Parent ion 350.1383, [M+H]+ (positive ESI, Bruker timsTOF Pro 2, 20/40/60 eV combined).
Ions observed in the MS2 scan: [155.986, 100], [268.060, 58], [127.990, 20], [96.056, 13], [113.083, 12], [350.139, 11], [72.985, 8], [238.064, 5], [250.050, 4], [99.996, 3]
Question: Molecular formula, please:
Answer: C16H20ClN5O2
Question: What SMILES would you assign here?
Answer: Cn1cnc(CNC(=O)c2cnc(OC3CCCCC3)c(Cl)c2)n1
